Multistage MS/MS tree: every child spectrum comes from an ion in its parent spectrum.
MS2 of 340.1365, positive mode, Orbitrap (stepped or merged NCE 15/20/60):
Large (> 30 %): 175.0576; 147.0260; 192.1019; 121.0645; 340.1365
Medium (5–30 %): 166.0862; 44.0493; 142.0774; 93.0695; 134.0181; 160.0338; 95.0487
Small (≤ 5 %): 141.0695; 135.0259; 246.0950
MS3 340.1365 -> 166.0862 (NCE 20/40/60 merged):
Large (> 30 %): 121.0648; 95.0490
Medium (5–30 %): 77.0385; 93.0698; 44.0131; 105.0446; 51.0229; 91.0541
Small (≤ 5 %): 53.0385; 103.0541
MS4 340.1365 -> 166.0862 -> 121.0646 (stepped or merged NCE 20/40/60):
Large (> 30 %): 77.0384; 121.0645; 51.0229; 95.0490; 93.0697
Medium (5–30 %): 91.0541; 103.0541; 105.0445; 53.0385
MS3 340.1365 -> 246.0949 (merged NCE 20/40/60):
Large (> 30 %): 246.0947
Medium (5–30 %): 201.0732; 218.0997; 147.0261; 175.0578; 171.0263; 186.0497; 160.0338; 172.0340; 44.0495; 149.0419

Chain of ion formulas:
C20H22NO2S+ -(C11H10S)-> C9H12NO2+ -(CH3NO)-> C8H9O+
C20H22NO2S+ -(C6H6O)-> C14H16NOS+
Q: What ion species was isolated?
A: [M+H]+
Q: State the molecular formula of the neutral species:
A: C20H21NO2S
Q: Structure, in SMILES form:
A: CC(Oc1ccccc1)C(=O)NC(C)Cc1csc2ccccc12
